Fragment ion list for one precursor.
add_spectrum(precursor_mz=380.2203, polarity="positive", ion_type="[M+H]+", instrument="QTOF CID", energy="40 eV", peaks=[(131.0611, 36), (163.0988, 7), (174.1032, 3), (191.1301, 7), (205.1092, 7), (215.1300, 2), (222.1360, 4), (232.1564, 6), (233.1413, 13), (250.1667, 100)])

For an [M+H]+ ion, the uncharged species has mass 380.2203 - 1.0073 = 379.2130 Da.
Of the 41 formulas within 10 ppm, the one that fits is C20H25N7O (+2.5 ppm, RDBE 12).
Main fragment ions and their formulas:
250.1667 C12H20N5O+, loss of C8H6N2
233.1413 C12H17N4O+, loss of C8H9N3
191.1301 C10H15N4+, loss of C10H11N3O
163.0988 C8H11N4+, loss of C12H15N3O
131.0611 C8H7N2+, loss of C12H19N5O
Substructures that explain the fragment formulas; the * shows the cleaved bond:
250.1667 *NC1CCN(c2nc(C(=O)NC)nc(C)c2C)C1
233.1413 *C1CCN(c2nc(C(=O)NC)nc(C)c2C)C1
191.1301 *NC1CCN(c2nc(*)nc(C)c2C)C1
131.0611 *Cc1cccc2cn[nH]c12
The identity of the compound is CNC(=O)c1nc(C)c(C)c(N2CCC(NCc3cccc4cn[nH]c34)C2)n1, formula C20H25N7O.
